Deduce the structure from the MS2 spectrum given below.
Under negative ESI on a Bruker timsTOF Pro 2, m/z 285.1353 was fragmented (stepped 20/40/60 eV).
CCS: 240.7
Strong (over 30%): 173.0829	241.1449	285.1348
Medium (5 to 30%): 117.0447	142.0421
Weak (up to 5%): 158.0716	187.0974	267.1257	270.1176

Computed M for [M-H]-: 285.1353 + 1.0073 = 286.1426
We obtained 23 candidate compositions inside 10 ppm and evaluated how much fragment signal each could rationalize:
C15H18N4O2 -1.4 ppm, 99%
C14H22O6 +3.3 ppm, 82%
C13H23N2O3P -7.2 ppm, 99%
C14H23ClN2O2 -7.8 ppm, 88%
Rather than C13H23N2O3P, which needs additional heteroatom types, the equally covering C15H18N4O2 is selected (-1.4 ppm, RDBE 9).
How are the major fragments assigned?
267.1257 C15H15N4O-, loss of water (H2O)
241.1449 C14H17N4-, loss of carbon dioxide (CO2)
173.0829 C9H9N4-, loss of C6H8O2
142.0421 C8H4N3-, loss of C7H13NO2
Thus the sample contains 1-[4-(methylamino)quinazolin-2-yl]piperidine-3-carboxylic acid (C15H18N4O2), drawn as CNc1nc(N2CCCC(C(=O)O)C2)nc2ccccc12.
